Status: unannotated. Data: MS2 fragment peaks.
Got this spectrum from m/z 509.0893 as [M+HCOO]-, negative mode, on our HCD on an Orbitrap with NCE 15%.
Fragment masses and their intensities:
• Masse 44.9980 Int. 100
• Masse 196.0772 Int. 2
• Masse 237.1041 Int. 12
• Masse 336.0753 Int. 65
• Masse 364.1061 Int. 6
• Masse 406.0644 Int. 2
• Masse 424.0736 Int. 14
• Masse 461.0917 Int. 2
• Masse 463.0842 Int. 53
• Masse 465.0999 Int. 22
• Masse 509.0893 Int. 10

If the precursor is [M+HCOO]-, then M = 509.0893 - 44.9982 = 464.0911 Da.
Elemental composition C21H16F4N4O2S (-4.1 ppm, RDBE 14), picked from 211 formulas within 5 ppm.
Peak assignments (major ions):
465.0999 C21H17F4N4O2S-, loss of CO2
463.0842 C21H15F4N4O2S-, loss of formic acid from the adduct (CH2O2)
237.1041 C12H14FN2O2-, loss of C10H3F3N2O2S
It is Enzalutamide, C21H16F4N4O2S; SMILES string CNC(=O)c1ccc(N2C(=S)N(c3ccc(C#N)c(C(F)(F)F)c3)C(=O)C2(C)C)cc1F.
Name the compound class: Azolidines / Imidazolidines
